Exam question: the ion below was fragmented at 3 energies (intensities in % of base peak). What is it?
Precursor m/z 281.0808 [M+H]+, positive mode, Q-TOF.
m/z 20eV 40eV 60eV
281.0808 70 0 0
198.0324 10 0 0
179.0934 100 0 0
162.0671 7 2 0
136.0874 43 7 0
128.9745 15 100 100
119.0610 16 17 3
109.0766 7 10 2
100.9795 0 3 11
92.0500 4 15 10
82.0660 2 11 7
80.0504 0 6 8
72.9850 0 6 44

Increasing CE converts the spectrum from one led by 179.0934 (C8H11N4O+) to one led by 128.9745 (C5H2ClO2+).
- Formula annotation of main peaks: 179.0934 C8H11N4O+; 136.0874 C7H10N3+; 128.9745 C5H2ClO2+; 119.0610 C7H7N2+; 109.0766 C6H9N2+; 100.9795 C4H2ClO+; 92.0500 C6H6N+; 82.0660 C5H8N+
- Which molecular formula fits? C12H13ClN4O2
- In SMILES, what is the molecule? O=C(c1ccc(Cl)o1)N1CCC(c2[nH]ncc2N)C1
- Compound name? 5-[1-(5-chlorofuran-2-carbonyl)pyrrolidin-3-yl]-1H-pyrazol-4-amine
